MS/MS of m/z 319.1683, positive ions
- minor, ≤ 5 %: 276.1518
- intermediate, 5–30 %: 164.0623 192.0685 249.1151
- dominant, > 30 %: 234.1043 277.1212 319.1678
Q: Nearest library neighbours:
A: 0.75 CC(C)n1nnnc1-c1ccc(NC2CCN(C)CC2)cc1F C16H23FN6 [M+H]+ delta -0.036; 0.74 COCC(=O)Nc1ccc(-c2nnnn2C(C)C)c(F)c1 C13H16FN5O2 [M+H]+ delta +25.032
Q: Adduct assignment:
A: [M+H]+
Q: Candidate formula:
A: C15H19FN6O
Q: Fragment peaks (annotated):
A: 277.1212 C12H14FN6O+, 192.0685 C8H7FN5+
Q: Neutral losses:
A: C3H6 (propene) to 277.1212
Q: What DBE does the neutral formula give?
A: 9
Q: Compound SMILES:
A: CC(C)n1nnnc1-c1ccc(NCC(=O)NC2CC2)cc1F
Q: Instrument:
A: Bruker timsTOF Pro 2
Q: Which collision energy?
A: 20 eV
Q: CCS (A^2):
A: 181.1
